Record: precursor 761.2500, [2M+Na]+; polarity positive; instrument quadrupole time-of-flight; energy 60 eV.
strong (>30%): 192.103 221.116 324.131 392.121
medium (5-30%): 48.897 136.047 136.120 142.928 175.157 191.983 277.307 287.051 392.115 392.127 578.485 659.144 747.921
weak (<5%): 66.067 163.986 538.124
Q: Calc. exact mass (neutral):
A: 369.1300
Q: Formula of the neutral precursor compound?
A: C17H18F3N3O3
Q: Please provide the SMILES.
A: Cc1cn(C(C)(C)C(=O)Nc2cccc(CC(=O)O)c2)nc1C(F)(F)F
